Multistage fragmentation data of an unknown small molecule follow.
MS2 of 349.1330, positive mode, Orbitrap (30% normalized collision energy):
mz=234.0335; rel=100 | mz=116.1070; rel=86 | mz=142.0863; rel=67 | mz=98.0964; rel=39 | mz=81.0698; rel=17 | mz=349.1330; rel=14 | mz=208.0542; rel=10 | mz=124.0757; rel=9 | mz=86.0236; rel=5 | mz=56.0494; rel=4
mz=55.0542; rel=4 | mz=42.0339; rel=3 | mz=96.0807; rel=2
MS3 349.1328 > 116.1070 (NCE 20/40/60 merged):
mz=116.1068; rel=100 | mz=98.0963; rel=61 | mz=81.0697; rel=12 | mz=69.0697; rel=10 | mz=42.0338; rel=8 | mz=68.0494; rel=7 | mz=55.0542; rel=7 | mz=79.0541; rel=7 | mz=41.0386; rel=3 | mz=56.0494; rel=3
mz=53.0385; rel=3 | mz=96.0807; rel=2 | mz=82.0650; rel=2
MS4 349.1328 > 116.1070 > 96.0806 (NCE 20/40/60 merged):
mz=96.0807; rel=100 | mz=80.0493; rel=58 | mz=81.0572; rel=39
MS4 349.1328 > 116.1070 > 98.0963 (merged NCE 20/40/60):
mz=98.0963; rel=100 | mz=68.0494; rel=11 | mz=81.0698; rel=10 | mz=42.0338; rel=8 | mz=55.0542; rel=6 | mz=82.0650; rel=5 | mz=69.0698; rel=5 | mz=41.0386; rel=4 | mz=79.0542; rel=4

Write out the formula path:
C16H21N4O3S+ -(C10H7N3O2S)-> C6H14NO+ -(H4O)-> C6H10N+
C16H21N4O3S+ -(C10H7N3O2S)-> C6H14NO+ -(H2O)-> C6H12N+
Question: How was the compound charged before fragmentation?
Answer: [M+H]+
Question: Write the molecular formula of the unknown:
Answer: C16H20N4O3S
Question: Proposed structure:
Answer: COc1ccc(-c2nnc(NC(=O)N3CC(O)C(C)(C)C3)s2)cc1
